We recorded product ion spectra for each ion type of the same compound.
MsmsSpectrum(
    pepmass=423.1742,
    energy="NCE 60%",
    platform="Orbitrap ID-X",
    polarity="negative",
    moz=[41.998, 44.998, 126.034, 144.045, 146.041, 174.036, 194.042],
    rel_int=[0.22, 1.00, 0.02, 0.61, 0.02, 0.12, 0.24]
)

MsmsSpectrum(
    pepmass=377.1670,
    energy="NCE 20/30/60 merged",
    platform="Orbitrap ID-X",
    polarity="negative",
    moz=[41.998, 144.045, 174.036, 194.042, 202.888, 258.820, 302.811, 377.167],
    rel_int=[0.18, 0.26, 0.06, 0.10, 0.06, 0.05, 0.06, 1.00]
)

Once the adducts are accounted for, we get 378.1760 from 423.1742 as [M+HCOO]-, 378.1743 from 377.1670 as [M-H]-.
1. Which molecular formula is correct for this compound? C20H24F2N2O3
2. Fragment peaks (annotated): from the [M-H]- precursor, 194.042 C10H6F2NO-; 174.036 C10H5FNO-; 144.045 C9H6NO-; 41.998 CNO-
3. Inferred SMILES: CC(C)(O)C1CCC(NC(=O)c2cnc3cc(OC(F)F)ccc3c2)CC1
4. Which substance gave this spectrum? HPGDS inhibitor 2
